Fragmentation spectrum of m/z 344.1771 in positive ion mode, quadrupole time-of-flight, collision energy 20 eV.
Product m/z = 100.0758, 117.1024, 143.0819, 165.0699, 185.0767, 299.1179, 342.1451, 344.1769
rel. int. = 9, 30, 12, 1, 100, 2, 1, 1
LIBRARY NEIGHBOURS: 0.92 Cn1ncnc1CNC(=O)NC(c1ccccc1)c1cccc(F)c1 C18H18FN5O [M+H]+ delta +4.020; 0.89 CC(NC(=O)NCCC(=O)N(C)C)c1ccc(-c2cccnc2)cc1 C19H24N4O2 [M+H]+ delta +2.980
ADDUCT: [M+H]+
FORMULA: C19H22FN3O2
FRAGMENTS: 185.0767 C13H10F+, 143.0819 C6H11N2O2+, 117.1024 C5H13N2O+
SMILES: CN(C)C(=O)CCNC(=O)NC(c1ccccc1)c1cccc(F)c1
NAME: 3-({[(3-fluorophenyl)(phenyl)methyl]carbamoyl}amino)-N,N-dimethylpropanamide
